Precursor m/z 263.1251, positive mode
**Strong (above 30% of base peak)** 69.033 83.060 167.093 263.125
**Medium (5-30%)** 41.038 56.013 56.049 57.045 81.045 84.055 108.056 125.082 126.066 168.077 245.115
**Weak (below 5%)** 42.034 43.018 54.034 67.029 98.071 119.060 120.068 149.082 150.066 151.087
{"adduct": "[M+H]+", "formula": "C11H14N6O2", "precursor_ion": "C11H15N6O2+", "fragments": "167.093 C7H11N4O+; 125.082 C5H9N4+; 69.033 C4H5O+", "smiles": "Cc1nc(Cn2nnc(NC(=O)C3CC3)c2C)no1", "instrument": "Orbitrap ID-X, MSn scans merged into one pseudo-MS2", "collision_energy": "merged NCE 20/30/40/60"}
